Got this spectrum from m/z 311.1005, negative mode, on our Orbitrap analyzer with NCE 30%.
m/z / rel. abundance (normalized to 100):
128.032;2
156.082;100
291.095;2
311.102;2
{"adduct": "[M-H]-", "formula": "C18H14F2N2O", "fragments": "156.082 C11H10N-", "groups": "amide, benzene ring, aryl fluoride", "smiles": "Fc1ccc(F)c(NC(=O)C(c2ccccc2)n2cccc2)c1"}
